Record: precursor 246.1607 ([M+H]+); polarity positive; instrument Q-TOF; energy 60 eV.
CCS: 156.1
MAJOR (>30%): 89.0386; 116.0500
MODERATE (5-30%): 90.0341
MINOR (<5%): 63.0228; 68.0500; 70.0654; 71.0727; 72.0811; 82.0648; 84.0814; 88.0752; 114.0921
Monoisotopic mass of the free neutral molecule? 245.1528
Composition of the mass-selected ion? C14H20N3O+
Exercise: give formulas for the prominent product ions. 116.0500 C8H6N+, 89.0386 C7H5+, 72.0811 C4H10N+
What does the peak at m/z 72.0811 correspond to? C4H10N+
Determine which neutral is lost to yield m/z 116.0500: C6H14N2O
Which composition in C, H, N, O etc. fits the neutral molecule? C14H19N3O
How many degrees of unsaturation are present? 7
Moieties: secondary amine; tertiary amine; nitrile; benzene ring; morpholine
Any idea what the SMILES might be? CN1CCOC(CNCc2cccc(C#N)c2)C1
